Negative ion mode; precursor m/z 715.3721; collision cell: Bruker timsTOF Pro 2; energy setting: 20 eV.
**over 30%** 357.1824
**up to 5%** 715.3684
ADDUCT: [2M-H]-
NEUTRAL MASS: 358.1893
FORMULA: C20H26N2O4
